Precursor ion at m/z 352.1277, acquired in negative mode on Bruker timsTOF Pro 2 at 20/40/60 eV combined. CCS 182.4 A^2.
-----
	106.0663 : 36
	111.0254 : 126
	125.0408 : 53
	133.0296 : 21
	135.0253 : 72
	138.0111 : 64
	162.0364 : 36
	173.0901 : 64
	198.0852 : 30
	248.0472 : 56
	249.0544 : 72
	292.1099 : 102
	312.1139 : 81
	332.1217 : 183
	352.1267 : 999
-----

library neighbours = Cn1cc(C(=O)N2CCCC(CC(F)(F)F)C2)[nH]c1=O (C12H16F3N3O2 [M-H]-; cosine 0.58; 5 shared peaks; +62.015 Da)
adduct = [M-H]-
formula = C17H18F3N3O2
precursor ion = C17H17F3N3O2-
smiles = CC(C)Cn1ncc(C(=O)NC2COc3cccc(F)c32)c1C(F)F
